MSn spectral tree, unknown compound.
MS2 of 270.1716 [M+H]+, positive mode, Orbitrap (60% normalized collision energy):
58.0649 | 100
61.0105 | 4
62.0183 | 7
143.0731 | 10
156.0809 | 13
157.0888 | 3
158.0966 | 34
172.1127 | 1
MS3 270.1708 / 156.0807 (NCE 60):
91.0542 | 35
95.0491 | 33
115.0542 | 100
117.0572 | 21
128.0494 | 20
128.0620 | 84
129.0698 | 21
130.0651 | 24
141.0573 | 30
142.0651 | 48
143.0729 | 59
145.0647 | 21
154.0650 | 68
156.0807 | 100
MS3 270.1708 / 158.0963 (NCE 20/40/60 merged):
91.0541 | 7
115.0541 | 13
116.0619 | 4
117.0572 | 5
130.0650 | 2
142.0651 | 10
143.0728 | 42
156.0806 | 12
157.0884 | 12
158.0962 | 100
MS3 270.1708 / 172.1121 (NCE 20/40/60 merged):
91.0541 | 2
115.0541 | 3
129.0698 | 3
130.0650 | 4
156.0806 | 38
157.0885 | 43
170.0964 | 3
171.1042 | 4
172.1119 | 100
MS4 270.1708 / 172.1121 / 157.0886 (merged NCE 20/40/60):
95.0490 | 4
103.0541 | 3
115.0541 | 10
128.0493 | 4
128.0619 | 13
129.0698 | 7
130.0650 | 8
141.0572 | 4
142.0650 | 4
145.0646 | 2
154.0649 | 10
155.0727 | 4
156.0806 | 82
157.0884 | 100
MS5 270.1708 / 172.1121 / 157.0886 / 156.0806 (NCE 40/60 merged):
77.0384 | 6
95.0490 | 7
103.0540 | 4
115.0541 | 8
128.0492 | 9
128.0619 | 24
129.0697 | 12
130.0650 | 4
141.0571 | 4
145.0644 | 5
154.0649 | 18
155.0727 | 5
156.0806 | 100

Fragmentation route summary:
C15H20N5+, minus C4H10N4 gives C11H10N+
C15H20N5+, minus C4H8N4 gives C11H12N+
C15H20N5+, minus C3H6N4 gives C12H14N+, minus CH3 gives C11H11N+, minus H gives C11H10N+
Question: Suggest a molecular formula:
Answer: C15H19N5
Question: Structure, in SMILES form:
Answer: CN(C)CCc1c[nH]c2ccc(Cn3cncn3)cc12
Question: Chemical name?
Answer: rizatriptan
